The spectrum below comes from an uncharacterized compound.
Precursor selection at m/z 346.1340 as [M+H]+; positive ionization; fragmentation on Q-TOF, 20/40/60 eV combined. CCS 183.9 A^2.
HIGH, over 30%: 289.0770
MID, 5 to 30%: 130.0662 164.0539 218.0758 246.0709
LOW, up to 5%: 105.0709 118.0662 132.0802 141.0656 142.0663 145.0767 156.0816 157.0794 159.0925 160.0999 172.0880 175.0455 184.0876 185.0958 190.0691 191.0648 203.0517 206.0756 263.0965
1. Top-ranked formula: C16H19N5O2S
2. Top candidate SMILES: Cc1ccc(-n2cnnc2SCC(=O)NC(=O)NC2CC2)c(C)c1
3. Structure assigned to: 3-cyclopropyl-1-(2-{[4-(2,4-dimethylphenyl)-4H-1,2,4-triazol-3-yl]sulfanyl}acetyl)urea
